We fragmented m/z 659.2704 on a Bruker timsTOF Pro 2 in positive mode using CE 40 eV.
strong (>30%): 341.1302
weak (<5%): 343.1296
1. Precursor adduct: [2M+Na]+
2. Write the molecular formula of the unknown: C17H22N2O2S
